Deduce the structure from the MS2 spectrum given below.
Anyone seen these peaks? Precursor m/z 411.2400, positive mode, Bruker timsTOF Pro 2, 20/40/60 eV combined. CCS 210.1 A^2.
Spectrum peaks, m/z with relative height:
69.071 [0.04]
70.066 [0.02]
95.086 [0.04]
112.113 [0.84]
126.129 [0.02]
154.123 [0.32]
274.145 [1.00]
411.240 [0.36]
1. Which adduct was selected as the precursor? [M+H]+
2. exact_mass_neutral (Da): 410.2318
3. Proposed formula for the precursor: C23H31N4O3+
4. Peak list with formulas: 274.145 C16H20NO3+; 154.123 C9H16NO+; 112.113 C7H14N+; 95.086 C7H11+; 69.071 C5H9+
5. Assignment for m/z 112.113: C7H14N+
6. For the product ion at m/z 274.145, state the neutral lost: C7H11N3
7. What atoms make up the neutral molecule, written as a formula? C23H30N4O3
8. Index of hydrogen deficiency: 11
9. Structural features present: amide, benzene ring, piperidine, pyrrolidine, pyrazole
10. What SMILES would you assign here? CC1CCCC(C)N1C(=O)COc1ccc(C(=O)N2CCC(n3cccn3)C2)cc1
